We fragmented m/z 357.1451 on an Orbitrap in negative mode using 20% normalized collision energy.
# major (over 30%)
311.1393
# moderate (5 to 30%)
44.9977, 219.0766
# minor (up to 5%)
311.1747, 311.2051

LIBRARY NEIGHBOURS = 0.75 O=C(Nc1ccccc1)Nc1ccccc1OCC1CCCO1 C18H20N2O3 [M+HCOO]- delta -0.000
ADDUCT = [M+HCOO]-
CANDIDATE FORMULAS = C8H18F2N8O3 (-0.3 ppm), C18H20N2O3 (-1.6 ppm), C13H23F3N2OS (-4.6 ppm), C11H25FN4OS2 (+4.9 ppm); 19 CHNOPSFCl formulas within 5 ppm
FORMULA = C18H20N2O3
FRAGMENTS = 311.1393 C18H19N2O3-; 219.0766 C11H11N2O3-
SMILES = COCCNC(=O)c1cccc(NC(=O)Cc2ccccc2)c1
